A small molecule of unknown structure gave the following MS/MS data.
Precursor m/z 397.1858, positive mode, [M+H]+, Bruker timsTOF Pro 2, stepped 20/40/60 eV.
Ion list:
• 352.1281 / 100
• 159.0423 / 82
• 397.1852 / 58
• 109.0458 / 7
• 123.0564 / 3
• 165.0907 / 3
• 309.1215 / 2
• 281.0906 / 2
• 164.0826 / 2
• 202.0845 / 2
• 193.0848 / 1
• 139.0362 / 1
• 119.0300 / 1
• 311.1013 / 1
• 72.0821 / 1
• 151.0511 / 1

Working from [M+H]+: M = 397.1858 - 1.0073 = 396.1785 Da.
Elemental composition C19H23F3N4O2 (+3.1 ppm, RDBE 9), picked from 104 formulas within 10 ppm.
The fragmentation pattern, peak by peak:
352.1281 C17H17F3N3O2+, loss of dimethylamine or ethylamine (C2H7N)
159.0423 C8H6F3+, loss of C11H18N4O2
Cleaved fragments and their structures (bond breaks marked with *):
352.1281 *CCN(Cc1cccc(C(F)(F)F)c1)C(=O)c1nc(C)c(C)[nH]c1=O
159.0423 *Cc1cccc(C(F)(F)F)c1
It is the C19H23F3N4O2 compound drawn as Cc1nc(C(=O)N(CCN(C)C)Cc2cccc(C(F)(F)F)c2)c(=O)[nH]c1C.
Heads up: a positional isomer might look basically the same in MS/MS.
